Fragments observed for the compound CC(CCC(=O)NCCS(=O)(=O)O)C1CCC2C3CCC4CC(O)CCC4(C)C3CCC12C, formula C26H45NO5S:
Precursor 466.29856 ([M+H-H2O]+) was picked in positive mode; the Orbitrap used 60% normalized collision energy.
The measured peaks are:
- s 30-100%: 81.06942 [C6H9+]	95.08514 [C7H11+]	107.08508 [C8H11+]	126.02144 [C2H8NO3S+]
- m 5-30%: 67.05384 [C5H7+]	93.06947 [C7H9+]	105.06943 [C8H9+]	109.10080 [C8H13+]	121.10075 [C9H13+]	133.10072 [C10H13+]	135.11649 [C10H15+]	149.13202 [C11H17+]
